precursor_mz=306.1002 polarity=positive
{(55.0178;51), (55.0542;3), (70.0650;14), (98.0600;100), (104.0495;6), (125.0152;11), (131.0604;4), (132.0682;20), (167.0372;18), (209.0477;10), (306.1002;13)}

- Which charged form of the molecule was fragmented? [M+H]+
- Which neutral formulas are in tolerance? C15H16ClN3O2 (-0.6 ppm), C9H17F2NO8 (+2.3 ppm), C9H16F4N3O2P (+4.3 ppm); 21 CHNOPSFCl formulas within 5 ppm
- what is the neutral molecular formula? C15H16ClN3O2
- Peak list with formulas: 167.0372 C8H8ClN2+; 132.0682 C8H8N2+; 98.0600 C5H8NO+; 70.0650 C4H8N+; 55.0178 C3H3O+
- SMILES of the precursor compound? O=C1CCCC(Cc2nc(Cc3cccc(Cl)c3)no2)N1
- Instrument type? Orbitrap ID-X, MSn scans merged into one pseudo-MS2
- Collision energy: merged NCE 20/30/40/60
